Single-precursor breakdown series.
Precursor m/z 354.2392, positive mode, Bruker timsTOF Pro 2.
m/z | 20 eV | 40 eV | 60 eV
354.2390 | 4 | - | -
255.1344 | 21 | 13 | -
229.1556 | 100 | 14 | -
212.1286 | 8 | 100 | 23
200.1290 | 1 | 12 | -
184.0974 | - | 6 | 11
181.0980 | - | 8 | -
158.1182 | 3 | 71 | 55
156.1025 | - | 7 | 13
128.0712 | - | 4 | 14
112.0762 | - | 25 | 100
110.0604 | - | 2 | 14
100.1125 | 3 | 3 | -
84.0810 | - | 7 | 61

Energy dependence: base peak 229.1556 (C11H21N2O3+) at low CE -> 112.0762 (C6H10NO+) at high CE.
ADDUCT	[M+H]+
FRAGMENTS	255.1344 C12H19N2O4+, 229.1556 C11H21N2O3+, 212.1286 C11H18NO3+, 200.1290 C10H18NO3+, 184.0974 C9H14NO3+, 158.1182 C8H16NO2+, 156.1025 C8H14NO2+, 128.0712 C6H10NO2+
FORMULA	C18H31N3O4
SMILES	CCOC(=O)C1CCN(C(=O)CCNC(=O)NC2CCCCC2)CC1
NAME	ethyl 1-{3-[(cyclohexylcarbamoyl)amino]propanoyl}piperidine-4-carboxylate
